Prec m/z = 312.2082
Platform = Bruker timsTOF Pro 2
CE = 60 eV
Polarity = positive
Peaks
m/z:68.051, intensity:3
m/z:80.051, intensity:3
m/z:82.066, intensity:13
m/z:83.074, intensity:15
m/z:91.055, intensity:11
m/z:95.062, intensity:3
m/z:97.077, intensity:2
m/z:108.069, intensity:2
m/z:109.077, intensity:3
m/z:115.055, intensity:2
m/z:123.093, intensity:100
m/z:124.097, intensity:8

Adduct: [M+H]+
Neutral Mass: 311.1998
Fragments: 123.093 C7H11N2+, 83.074 C5H9N+, 82.066 C5H8N+
Formula: C19H25N3O
Smiles: CCC1(c2ccccc2)CN(C(=O)C(C)c2c(C)n[nH]c2C)C1
Name: 2-(3,5-dimethyl-1H-pyrazol-4-yl)-1-(3-ethyl-3-phenylazetidin-1-yl)propan-1-one
